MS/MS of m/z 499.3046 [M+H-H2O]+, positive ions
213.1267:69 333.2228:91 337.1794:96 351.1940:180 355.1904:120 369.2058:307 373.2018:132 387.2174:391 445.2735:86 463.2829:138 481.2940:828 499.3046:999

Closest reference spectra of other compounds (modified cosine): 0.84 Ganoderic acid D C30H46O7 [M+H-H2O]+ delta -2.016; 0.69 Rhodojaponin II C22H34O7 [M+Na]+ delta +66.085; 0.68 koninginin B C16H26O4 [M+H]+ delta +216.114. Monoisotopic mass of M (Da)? 516.3087. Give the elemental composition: C30H44O7. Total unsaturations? 9. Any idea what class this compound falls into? Prenol lipids. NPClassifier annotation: Terpenoids > Triterpenoids > Lanostane, Tirucallane and Euphane triterpenoids. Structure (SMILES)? CC12C(=O)CC(C(C)CC(=O)CC(C)C(=O)O)C1(C)CC(=O)C1=C2C(O)CC2C1(C)CCC(O)C2(C)C. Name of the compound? Ganoderic acid B. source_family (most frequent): Ganodermataceae. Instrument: Orbitrap ID-X. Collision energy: NCE 20%.
